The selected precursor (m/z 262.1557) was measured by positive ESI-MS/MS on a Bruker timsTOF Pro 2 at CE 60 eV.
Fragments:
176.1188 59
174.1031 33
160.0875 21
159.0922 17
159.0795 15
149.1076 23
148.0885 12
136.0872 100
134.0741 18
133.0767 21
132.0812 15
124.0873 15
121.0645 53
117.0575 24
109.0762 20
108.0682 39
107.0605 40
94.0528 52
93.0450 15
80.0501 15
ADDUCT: [M+H]+
FORMULA: C14H19N3O2
SMILES: OC(=O)C1CN(c2cc(CC)ncn2)CC1C1CC1
